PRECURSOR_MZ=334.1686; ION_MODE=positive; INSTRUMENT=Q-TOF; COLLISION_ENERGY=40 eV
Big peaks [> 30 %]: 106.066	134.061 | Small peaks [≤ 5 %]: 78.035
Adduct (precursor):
[M+H]+
Monoisotopic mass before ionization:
333.1601
What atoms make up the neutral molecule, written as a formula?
C16H20FN5O2
2D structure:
Cc1nnc(N2CC(F)CC2CNC(=O)CCc2ccccn2)o1
